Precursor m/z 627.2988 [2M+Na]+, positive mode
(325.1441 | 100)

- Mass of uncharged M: 302.1543
- Chemical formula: C16H19FN4O
- Can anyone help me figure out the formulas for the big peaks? 325.1441 C16H19FN4NaO+
- Instrument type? Bruker timsTOF Pro 2
- Which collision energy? 20 eV
- CCS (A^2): 243.1
